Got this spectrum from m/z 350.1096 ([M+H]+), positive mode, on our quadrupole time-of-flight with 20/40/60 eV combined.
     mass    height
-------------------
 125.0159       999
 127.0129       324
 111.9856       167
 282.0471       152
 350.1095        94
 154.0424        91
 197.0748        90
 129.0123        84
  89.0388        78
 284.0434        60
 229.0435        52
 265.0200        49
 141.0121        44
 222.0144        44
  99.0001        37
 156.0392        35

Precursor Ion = C17H21ClN3OS+
Fragments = 282.0471 C12H13ClN3OS+, 265.0200 C12H10ClN2OS+, 229.0435 C12H9N2OS+, 197.0748 C9H13N2OS+, 154.0424 C8H9ClN+, 125.0159 C7H6Cl+, 111.9856 C4H2NOS+, 89.0388 C7H5+
Formula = C17H20ClN3OS
Rdbe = 9
Smiles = NCc1nc(C(=O)N(Cc2ccccc2Cl)C2CCCC2)cs1
Name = 2-(aminomethyl)-N-[(2-chlorophenyl)methyl]-N-cyclopentyl-1,3-thiazole-4-carboxamide
